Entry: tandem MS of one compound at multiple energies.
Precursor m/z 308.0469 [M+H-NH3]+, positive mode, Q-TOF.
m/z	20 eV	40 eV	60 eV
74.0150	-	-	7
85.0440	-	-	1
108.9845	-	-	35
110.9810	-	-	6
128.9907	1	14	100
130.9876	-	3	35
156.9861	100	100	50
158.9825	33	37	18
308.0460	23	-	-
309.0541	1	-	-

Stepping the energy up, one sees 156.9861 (C7H3ClFO+) lose its lead to 128.9907 (C6H3ClF+).
fragments: 156.9861 C7H3ClFO+; 128.9907 C6H3ClF+; 108.9845 C6H2Cl+
formula: C13H13ClF4N2O
smiles: NC1CCC(C(F)(F)F)N(C(=O)c2ccc(Cl)cc2F)C1
